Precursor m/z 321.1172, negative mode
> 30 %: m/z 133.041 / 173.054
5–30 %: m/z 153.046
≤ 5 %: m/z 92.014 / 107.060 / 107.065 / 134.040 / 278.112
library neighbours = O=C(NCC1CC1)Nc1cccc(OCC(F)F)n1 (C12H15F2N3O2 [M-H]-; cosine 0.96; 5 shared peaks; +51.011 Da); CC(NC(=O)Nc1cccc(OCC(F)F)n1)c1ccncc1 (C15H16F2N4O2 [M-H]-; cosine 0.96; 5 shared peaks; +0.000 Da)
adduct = [M-H]-
formula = C15H16F2N4O2
groups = urea; pyridine
smiles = Cc1cccc(CNC(=O)Nc2cccc(OCC(F)F)n2)n1
name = 1-[6-(2,2-difluoroethoxy)pyridin-2-yl]-3-[(6-methylpyridin-2-yl)methyl]urea
instrument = Bruker timsTOF Pro 2
collision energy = 20 eV
ccs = 180.2
